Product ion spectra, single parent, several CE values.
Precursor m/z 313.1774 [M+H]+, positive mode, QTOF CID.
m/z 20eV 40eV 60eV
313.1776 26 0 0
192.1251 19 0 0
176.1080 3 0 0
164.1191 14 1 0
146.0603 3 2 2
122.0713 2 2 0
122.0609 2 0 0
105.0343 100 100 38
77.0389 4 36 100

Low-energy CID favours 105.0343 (C7H5O+), whereas high-energy CID favours 77.0389 (C6H5+).
1. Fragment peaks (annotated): 192.1251 C9H14N5+; 105.0343 C7H5O+; 77.0389 C6H5+
2. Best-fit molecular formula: C16H20N6O
3. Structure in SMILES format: CC(C)C(NC(=O)c1ccccc1)c1nnn(CCCC#N)n1
